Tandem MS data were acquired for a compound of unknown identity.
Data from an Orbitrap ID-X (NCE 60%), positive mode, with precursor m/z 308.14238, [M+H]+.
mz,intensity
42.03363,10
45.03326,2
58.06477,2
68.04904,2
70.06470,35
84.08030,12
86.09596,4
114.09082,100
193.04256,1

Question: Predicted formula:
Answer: C15H21N3O2S
Question: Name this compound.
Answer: Fabomotizole
Question: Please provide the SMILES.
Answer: CCOc1ccc2nc(SCCN3CCOCC3)[nH]c2c1
